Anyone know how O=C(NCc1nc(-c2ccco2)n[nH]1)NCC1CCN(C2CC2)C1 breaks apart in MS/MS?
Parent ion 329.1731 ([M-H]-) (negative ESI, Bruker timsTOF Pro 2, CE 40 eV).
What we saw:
m/z, Abundance, label
135.068, 15, C6H7N4-
147.043, 9, 
163.063, 100, C7H7N4O-
